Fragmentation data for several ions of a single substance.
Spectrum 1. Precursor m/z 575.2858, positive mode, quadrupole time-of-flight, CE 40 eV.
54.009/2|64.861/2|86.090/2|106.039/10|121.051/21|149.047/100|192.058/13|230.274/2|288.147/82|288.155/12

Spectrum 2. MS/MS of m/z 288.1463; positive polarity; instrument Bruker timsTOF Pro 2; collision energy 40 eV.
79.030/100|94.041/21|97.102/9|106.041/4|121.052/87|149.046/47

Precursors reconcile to 287.1393 from 575.2858 as [2M+H]+, 287.1390 from 288.1463 as [M+H]+.
formula: C14H17N5O2
fragments: from the [2M+H]+ precursor, 288.147 C14H18N5O2+; 149.047 C6H5N4O+; 121.051 C5H5N4+; 106.039 C5H4N3+
smiles: CC1(CNC(=O)c2nc(-c3cnccn3)no2)CCCC1
